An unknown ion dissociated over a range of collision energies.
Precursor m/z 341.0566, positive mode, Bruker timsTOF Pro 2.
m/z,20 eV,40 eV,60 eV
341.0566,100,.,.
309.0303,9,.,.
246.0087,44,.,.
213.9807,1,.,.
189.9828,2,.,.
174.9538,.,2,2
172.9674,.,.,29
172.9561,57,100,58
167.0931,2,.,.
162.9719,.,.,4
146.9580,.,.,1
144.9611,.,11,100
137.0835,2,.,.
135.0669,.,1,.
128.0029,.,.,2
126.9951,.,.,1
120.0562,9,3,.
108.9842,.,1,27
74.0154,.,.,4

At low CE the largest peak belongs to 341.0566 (C14H15Cl2N4O2+); by high CE, 144.9611 (C6H3Cl2+) is largest.
1. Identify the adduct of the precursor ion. [M+H]+
2. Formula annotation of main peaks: 246.0087 C10H10Cl2NO2+; 172.9561 C7H3Cl2O+; 144.9611 C6H3Cl2+; 108.9842 C6H2Cl+
3. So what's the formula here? C14H14Cl2N4O2
4. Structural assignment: c1cc(Cl)c(Cl)c(C(=O)N2CC(OC)CC2c2ncn[nH]2)c1
5. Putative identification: 5-[(2S,4R)-1-(2,3-dichlorobenzoyl)-4-methoxypyrrolidin-2-yl]-1H-1,2,4-triazole
